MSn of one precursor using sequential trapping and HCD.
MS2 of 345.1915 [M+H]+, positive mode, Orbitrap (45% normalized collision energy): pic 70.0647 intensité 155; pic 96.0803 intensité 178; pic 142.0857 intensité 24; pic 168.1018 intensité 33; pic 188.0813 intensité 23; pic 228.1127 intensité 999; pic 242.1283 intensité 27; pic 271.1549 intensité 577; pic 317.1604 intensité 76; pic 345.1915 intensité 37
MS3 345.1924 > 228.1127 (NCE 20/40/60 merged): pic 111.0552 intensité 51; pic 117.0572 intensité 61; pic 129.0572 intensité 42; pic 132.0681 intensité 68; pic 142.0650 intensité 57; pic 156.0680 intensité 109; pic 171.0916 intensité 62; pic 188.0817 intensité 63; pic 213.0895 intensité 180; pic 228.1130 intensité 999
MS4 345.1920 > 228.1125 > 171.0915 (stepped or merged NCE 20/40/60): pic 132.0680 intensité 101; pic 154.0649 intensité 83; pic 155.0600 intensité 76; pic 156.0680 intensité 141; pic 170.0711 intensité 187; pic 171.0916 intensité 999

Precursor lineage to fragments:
C18H25N4O3+ -(C5H11NO2)-> C13H14N3O+ -(C2H3NO)-> C11H11N2+
- Determine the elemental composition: C18H24N4O3
- Can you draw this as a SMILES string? CCOC(=O)CN1CCC(c2nn(C)c(=O)n2-c2ccccc2)CC1
